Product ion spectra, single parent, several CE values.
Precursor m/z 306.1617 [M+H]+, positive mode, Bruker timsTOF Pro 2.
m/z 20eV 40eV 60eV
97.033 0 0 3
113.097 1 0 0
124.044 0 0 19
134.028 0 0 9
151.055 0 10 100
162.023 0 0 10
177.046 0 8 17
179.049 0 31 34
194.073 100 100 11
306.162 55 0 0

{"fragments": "194.073 C9H9FN3O+, 177.046 C9H6FN2O+", "formula": "C16H20FN3O2", "smiles": "CCCC1(Nc2ncnc3c(F)c(OC)ccc23)CCOC1"}
